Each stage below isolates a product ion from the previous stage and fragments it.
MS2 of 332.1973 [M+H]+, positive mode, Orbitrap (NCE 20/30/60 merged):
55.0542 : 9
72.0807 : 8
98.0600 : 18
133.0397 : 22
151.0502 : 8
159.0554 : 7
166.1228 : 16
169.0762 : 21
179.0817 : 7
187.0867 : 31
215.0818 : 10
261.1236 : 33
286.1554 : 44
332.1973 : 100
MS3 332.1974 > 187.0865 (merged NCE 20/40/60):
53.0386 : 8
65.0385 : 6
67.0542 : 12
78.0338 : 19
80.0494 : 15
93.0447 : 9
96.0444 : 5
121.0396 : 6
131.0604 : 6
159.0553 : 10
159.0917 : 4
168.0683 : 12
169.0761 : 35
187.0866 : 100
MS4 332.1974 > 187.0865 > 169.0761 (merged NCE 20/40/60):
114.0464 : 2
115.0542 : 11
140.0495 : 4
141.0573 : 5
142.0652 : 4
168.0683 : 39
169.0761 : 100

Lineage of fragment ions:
C18H26N3O3+ -(C7H15NO2)-> C11H11N2O+ -(H2O)-> C11H9N2+
{"formula": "C18H25N3O3", "smiles": "CCOC(=O)c1cccnc1N1CCC(C(=O)N2CCCC2)CC1"}
